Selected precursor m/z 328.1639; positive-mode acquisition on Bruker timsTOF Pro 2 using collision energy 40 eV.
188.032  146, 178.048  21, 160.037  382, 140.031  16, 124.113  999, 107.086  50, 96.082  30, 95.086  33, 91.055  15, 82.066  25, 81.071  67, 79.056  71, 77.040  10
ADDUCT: [M+H]+
FORMULA: C16H20F3N3O
GROUPS: amide; primary amine; pyridine; trifluoromethyl
SMILES: NC1CC12CCC(NC(=O)Cc1cccc(C(F)(F)F)n1)CC2
